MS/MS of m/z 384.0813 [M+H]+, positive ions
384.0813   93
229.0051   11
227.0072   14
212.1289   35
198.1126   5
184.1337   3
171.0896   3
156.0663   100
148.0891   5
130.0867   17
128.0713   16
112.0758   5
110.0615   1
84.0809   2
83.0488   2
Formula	C17H22BrNO4
Fragments	227.0072 C10H12BrO+; 212.1289 C11H18NO3+; 156.0663 C7H10NO3+; 130.0867 C6H12NO2+; 128.0713 C6H10NO2+
Smiles	CC(C)C(Oc1ccccc1Br)C(=O)N1CCC(C(=O)O)CC1
Instrument	Bruker timsTOF Pro 2
Collision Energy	20 eV
Ccs	177.8
